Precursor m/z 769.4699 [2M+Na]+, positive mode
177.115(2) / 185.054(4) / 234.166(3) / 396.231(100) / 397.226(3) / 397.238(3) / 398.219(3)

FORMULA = C18H35N3O3S
SMILES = CCN(C1CCN(CCC(=O)NCC2CCCCC2)CC1)S(C)(=O)=O
INSTRUMENT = Bruker timsTOF Pro 2
COLLISION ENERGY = 60 eV
CCS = 271.1
